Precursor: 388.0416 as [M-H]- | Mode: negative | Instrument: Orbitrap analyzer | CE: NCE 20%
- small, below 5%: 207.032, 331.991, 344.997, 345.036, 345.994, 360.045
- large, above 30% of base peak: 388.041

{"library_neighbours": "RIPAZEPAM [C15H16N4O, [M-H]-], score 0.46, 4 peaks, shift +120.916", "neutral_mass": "389.0498", "candidate_formulas": "C11H17ClF5NO4S (+0.5 ppm), C19H14Cl2FN3O (-2.4 ppm), C9H16F4NO9P (-2.6 ppm), C22H9F2NO4 (-2.8 ppm), C12H13ClF5N5S (-3.0 ppm); 92 CHNOPSFCl formulas within 5 ppm", "formula": "C19H14Cl2FN3O", "fragments": "345.036 C18H12Cl2FN2-, 344.997 C17H8Cl2FN2O-", "smiles": "CC1Cc2c([nH]c3cc(Cl)c(F)cc23)C2(N1)C(=O)Nc1ccc(Cl)cc12", "name": "Cipargamin"}
